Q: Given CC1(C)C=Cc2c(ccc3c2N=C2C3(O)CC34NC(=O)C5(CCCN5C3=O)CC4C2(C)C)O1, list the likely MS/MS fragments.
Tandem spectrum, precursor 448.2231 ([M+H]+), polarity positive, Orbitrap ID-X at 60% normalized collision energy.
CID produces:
(84.0808, 12)[C5H10N+] (137.0712, 25)[C7H9N2O+] (152.0582, 42)[C7H8N2O2+] (165.0662, 100)[C8H9N2O2+] (172.0762, 11)[C11H10NO+] (188.1074, 12)[C12H14NO+] (196.0760, 53)[C13H10NO+] (199.0632, 59)[C12H9NO2+] (200.0710, 34)[C12H10NO2+] (212.0713, 51)[C13H10NO2+] (214.0868, 68)[C13H12NO2+] (215.0946, 12)[C13H13NO2+] (228.1024, 11)[C14H14NO2+] (329.1290, 25)[C21H17N2O2+] (336.1349, 11)[C19H18N3O3+] (342.1366, 12)[C22H18N2O2+] (345.1602, 12)[C22H21N2O2+] (357.1603, 48)[C23H21N2O2+] (385.1919, 24)[C25H25N2O2+] (400.1664, 23)[C24H22N3O3+]
